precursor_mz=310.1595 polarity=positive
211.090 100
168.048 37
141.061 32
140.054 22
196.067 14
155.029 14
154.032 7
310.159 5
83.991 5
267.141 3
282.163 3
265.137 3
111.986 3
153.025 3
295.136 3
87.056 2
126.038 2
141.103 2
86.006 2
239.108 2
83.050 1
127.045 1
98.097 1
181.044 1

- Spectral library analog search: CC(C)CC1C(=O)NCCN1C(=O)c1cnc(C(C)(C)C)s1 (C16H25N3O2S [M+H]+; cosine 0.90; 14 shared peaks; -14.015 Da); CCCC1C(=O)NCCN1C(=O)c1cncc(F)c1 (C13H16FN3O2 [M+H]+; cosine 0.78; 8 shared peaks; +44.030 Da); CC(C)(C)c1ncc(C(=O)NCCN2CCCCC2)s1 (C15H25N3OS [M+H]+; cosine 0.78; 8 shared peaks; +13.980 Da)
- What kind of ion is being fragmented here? [M+H]+
- Neutral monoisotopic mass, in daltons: 309.1511
- Which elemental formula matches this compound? C15H23N3O2S
- Which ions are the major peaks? 211.090 C10H15N2OS+, 168.048 C8H10NOS+, 141.061 C7H11NS+
- What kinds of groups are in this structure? amide, lactam, piperazine, thiazole
- Connectivity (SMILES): CC(C)C1C(=O)NCCN1C(=O)c1cnc(C(C)(C)C)s1
- Instrument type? Bruker timsTOF Pro 2
- CE: 40 eV
- CCS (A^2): 176.5
